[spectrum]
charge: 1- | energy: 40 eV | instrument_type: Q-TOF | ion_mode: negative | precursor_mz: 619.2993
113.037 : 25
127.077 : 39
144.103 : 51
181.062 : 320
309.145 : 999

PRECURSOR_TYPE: [2M-H]-
Which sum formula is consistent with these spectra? C15H22N2O5
Fragment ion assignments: 309.145 C15H21N2O5-, 181.062 C8H9N2O3-, 144.103 C7H14NO2-, 127.077 C7H11O2-
Structure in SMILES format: CC(C)CC(CNC(=O)C(C)NC(=O)c1ccco1)C(=O)O
Name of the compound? 2-({2-[(furan-2-yl)formamido]propanamido}methyl)-4-methylpentanoic acid
